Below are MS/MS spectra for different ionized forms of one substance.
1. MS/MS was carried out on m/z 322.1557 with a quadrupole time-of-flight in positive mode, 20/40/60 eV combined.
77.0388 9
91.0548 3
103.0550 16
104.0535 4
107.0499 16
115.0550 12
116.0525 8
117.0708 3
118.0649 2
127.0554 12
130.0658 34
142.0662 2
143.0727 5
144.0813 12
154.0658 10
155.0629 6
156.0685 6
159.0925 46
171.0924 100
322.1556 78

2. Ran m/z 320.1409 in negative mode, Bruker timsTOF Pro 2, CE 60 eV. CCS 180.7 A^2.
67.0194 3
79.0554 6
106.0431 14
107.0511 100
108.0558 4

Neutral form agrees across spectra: 321.1484 from 322.1557 as [M+H]+; 321.1482 from 320.1409 as [M-H]-.
Predicted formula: C19H19N3O2
Fragmentation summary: from the [M+H]+ precursor, 171.0924 C11H11N2+, 159.0925 C10H11N2+, 130.0658 C9H8N+, 107.0499 C7H7O+, 103.0550 C8H7+
Proposed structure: c1(-c2nn(C)cc2CNC(=O)Cc2cccc(O)c2)ccccc1
